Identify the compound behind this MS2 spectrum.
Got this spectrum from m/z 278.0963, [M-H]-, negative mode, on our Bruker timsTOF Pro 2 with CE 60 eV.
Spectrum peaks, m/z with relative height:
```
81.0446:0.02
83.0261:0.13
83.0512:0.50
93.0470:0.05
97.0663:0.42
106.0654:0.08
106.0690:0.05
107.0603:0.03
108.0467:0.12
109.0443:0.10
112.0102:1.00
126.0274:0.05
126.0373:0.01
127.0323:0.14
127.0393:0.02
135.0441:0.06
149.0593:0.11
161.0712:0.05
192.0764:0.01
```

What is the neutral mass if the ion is [M-H]-? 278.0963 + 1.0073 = 279.1036 Da.
My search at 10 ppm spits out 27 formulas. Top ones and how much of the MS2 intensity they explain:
C10H15F2N3O4 +1.8 ppm, 93%
C13H17N3O2S -2.0 ppm, 98%
C10H18FN3O3S -6.1 ppm, 98%
C7H15FN7O2P +9.6 ppm, 93%
Tie-break: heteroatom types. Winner C13H17N3O2S (-2.0 ppm, RDBE 7); runner-up C10H18FN3O3S needs more element kinds.
Breaking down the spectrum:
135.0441 C8H7O2-, loss of C5H9N3S
127.0323 C5H7N2S-, loss of C8H9NO2
126.0274 C5H6N2S-, loss of C8H10NO2
112.0102 C4H4N2S-, loss of C9H12NO2
108.0467 C6H6NO-, loss of C7H10N2OS
106.0654 C7H8N-, loss of C6H8N2O2S
Rough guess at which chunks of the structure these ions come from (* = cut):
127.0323 *Nc1nc(C)c(C)s1
126.0274 *Nc1nc(C)c(C)s1
108.0467 *Cc1c(C)noc1C
Top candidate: 3-(3,5-dimethyl-1,2-oxazol-4-yl)-N-(4,5-dimethyl-1,3-thiazol-2-yl)propanamide, C13H17N3O2S, SMILES Cc1nc(NC(=O)CCc2c(C)noc2C)sc1C
